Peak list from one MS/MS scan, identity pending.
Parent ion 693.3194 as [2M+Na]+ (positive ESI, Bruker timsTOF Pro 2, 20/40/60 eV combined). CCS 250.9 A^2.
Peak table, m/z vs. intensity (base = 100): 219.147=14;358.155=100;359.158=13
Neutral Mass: 335.1645
Precursor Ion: C34H44F2N6NaO6+
Fragments: 219.147 C11H20N2NaO+
Formula: C17H22FN3O3
Rdbe: 8
Groups: amide; pyridine; piperidine; aryl fluoride
Smiles: O=C(NC1CCC(C(=O)N2CCCCC2)C1)c1cc(F)cnc1O
